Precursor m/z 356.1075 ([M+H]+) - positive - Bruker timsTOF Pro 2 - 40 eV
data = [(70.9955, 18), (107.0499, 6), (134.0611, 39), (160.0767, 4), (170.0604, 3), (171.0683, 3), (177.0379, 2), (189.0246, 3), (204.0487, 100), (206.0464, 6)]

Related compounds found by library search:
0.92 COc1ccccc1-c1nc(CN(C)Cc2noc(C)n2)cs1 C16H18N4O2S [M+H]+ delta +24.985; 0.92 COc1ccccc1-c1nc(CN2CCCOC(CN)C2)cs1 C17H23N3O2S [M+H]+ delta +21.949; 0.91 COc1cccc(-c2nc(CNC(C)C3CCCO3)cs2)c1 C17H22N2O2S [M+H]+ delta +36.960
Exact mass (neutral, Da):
355.0991
Which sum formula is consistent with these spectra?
C18H17N3O3S
PRECURSOR_FORMULA:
C18H18N3O3S+
RDBE:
12
List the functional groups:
amide; methoxy; benzene ring; pyridine; thiazole
Best-matching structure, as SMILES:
COc1ccccc1-c1nc(Cn2cc(C(=O)NC)ccc2=O)cs1
